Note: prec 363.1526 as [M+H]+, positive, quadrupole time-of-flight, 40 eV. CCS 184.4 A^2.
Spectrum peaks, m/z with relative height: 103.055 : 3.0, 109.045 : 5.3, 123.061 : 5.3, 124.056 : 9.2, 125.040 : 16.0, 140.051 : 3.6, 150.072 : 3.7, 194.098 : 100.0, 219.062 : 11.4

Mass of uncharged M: 362.1442. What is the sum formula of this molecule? C19H20F2N2O3. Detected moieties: amide, phenol, tertiary amine, benzene ring, morpholine, aryl fluoride. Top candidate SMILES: c1ccc(C(C(=O)NCc2ccc(O)c(F)c2)N2CCOCC2)c(F)c1.
